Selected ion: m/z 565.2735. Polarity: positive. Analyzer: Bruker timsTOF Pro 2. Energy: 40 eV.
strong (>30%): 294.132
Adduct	[2M+Na]+
Formula	C13H21NO5
